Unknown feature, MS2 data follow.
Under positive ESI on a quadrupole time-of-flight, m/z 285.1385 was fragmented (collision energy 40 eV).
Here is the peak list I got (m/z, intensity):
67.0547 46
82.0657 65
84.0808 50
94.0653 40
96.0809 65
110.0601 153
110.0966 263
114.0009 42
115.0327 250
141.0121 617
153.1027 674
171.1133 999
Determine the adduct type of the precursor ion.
[M+H]+
Which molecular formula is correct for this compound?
C12H20N4O2S
What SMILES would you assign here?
Cc1csc(NC(=O)NCC2(O)CCN(C)CC2)n1
